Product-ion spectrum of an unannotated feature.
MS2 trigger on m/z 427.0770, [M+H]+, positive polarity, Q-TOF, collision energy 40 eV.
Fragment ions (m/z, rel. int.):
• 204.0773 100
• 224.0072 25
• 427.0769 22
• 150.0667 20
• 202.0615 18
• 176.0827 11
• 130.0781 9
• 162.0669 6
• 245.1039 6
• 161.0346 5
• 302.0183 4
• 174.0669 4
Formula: C20H19BrN4O2. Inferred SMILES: CC1Cc2ccc(Br)cc2CN1C(=O)c1ccc(=O)n(-c2cnn(C)c2)c1.
